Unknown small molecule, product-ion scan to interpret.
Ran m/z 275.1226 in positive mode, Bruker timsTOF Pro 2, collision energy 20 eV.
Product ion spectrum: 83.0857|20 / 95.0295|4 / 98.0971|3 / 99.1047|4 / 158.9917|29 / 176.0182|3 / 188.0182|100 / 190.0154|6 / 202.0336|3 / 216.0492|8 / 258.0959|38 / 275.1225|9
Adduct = [M+H]+
Neutral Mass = 274.1151
Neutral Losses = H3N (ammonia) to 258.0959
Formula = C12H19FN2O2S
Smiles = CCC(N)(CC)CNS(=O)(=O)c1cccc(F)c1
